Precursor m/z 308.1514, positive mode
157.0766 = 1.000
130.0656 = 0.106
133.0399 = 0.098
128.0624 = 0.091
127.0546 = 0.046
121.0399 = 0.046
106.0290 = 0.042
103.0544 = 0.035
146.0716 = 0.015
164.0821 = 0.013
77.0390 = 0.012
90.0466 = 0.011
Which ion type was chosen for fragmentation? [M+H]+. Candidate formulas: C17H17N5O (+2.6 ppm), C13H22FNO6 (+3.3 ppm), C8H20F3N5O4 (-8.5 ppm); 24 CHNOPSFCl formulas within 10 ppm. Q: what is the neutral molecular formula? C17H17N5O. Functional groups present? amide, benzene ring, pyridine, pyrazole. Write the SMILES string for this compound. CNC(=O)c1cccnc1NCc1ccc(-n2cccn2)cc1. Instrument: Bruker timsTOF Pro 2. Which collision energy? 40 eV. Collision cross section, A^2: 176.1.
